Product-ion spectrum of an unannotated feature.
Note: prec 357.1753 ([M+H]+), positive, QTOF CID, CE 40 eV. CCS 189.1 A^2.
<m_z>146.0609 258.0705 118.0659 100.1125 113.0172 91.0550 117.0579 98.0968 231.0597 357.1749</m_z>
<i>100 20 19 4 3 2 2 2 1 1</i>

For [M+H]+ the neutral molecule weighs 357.1753 - 1.0073 = 356.1680.
A 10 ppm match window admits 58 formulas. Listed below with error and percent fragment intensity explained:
C13H23F3N4O4 +2.5 ppm, 100%
C19H24N4OS +2.6 ppm, 100%
C21H25ClN2O +7.0 ppm, 100%
C12H21FN10S +7.0 ppm, 100%
C19H24N4OS or C13H23F3N4O4? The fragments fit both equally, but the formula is C19H24N4OS (+2.6 ppm, RDBE 10).
Explaining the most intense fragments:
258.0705 C13H12N3OS+, loss of C6H13N
146.0609 C9H8NO+, loss of C10H17N3S
118.0659 C8H8N+, loss of C11H17N3OS
100.1125 C6H14N+, loss of C13H11N3OS
Suggested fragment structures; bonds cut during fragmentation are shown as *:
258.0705 *Cc1csc(NC(=O)C2CC2c2cccnc2)n1
146.0609 *C(=O)C1CC1c1cccnc1
118.0659 *C1CC1c1cccnc1
100.1125 *N1CCCC(C)C1
Assigned: N-{4-[(3-methylpiperidin-1-yl)methyl]-1,3-thiazol-2-yl}-2-(pyridin-3-yl)cyclopropane-1-carboxamide / C19H24N4OS / CC1CCCN(Cc2csc(NC(=O)C3CC3c3cccnc3)n2)C1
